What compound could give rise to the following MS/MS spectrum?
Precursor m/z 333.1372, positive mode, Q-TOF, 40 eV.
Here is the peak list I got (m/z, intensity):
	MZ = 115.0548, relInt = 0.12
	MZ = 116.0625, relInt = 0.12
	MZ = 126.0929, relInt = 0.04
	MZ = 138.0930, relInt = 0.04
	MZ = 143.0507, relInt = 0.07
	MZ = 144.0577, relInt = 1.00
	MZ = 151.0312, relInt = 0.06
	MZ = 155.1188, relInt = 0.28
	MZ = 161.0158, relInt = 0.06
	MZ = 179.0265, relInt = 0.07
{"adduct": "[M+H]+", "formula": "C18H21ClN2O2", "groups": "amide; lactam; benzene ring; piperidine; aryl chloride", "smiles": "C1(c2cccc(Cl)c2)CC1C(=O)N1CCCC2C(=O)N(C)CC21"}
